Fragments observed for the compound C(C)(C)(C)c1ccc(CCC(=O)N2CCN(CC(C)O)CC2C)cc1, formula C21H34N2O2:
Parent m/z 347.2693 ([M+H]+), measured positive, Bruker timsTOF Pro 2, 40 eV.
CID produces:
159.1501|100%[C8H19N2O+] 147.1178|33%[C11H15+] 133.0658|24%[C9H9O+] 141.1395|21%[C8H17N2+] 126.1161|14%[C7H14N2+] 98.0972|10%[C6H12N+] 272.2009|6%[C18H26NO+] 84.0812|6%[C5H10N+] 98.0847|5%[C5H10N2+] 157.1342|4%[C8H17N2O+] 116.1079|4%[C6H14NO+] 290.2114|4%[C18H28NO2+] 102.0919|4%[C5H12NO+] 105.0706|3%[C8H9+] 112.1128|3%[C7H14N+] 132.0945|3%[C10H12+]
CCS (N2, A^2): 184.5
